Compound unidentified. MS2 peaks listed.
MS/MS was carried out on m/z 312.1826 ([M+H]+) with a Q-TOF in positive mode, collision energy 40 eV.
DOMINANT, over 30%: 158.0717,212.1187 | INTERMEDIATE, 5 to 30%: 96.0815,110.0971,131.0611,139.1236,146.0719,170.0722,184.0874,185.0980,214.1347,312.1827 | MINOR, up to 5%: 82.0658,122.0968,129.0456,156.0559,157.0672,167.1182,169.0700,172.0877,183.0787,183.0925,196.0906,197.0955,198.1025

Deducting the [M+H]+ adduct from the precursor gives 312.1826 - 1.0073 = 311.1753 Da.
Mass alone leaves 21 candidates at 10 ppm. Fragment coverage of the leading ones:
C17H21N5O +2.3 ppm, 96%
C9H25N7O3S +4.4 ppm, 89%
C10H26N5O4P +9.9 ppm, 58%
Final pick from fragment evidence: C17H21N5O, at +2.3 ppm, RDBE 10.
Observed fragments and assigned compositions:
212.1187 C13H14N3+, loss of C4H8N2O
184.0874 C11H10N3+, loss of C6H12N2O
170.0722 C10H8N3+, loss of C7H14N2O
158.0717 C9H8N3+, loss of C8H14N2O
146.0719 C8H8N3+, loss of C9H14N2O
139.1236 C8H15N2+, loss of C9H7N3O
96.0815 C6H10N+, loss of C11H12N4O
Annotated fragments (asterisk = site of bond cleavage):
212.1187 *C1CCCN(c2ccnc3ccncc23)C1
146.0719 *N(*)c1ccnc2ccncc12
Conclusion: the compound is O=C1CNCCN1C1CCCN(c2ccnc3ccncc23)C1, formula C17H21N5O.
